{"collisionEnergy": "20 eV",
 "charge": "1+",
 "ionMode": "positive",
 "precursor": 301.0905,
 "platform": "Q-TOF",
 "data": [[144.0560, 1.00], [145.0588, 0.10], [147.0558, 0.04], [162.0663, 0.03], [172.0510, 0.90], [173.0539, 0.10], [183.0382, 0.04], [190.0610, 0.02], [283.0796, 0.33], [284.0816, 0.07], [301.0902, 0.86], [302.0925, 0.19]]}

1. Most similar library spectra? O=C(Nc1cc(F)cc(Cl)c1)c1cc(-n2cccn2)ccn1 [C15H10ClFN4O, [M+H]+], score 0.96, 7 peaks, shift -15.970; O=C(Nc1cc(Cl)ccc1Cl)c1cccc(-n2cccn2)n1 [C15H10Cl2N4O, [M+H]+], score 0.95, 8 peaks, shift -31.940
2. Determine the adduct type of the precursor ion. [M+H]+
3. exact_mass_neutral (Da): 300.0823
4. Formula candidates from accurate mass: C15H10F2N4O (+3.2 ppm), C13H16O8 (-4.3 ppm), C8H7F3N10 (+8.3 ppm); 49 CHNOPSFCl formulas within 10 ppm
5. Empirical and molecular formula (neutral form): C15H10F2N4O
6. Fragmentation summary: 283.0796 C15H9F2N4+, 172.0510 C9H6N3O+, 144.0560 C8H6N3+
7. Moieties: amide; benzene ring; pyridine; pyrazole; aryl fluoride
8. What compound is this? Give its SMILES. O=C(Nc1ccc(F)cc1F)c1cc(-n2cccn2)ccn1
